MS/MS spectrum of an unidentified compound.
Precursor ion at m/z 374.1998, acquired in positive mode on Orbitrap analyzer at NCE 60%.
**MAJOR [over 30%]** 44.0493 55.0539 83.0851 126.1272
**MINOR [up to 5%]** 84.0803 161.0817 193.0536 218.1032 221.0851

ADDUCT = [M+H]+
FORMULA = C19H27N5OS
SMILES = CN(Cc1nc(-c2ccc(N3CCSCC3)nc2)no1)C1CCCCC1
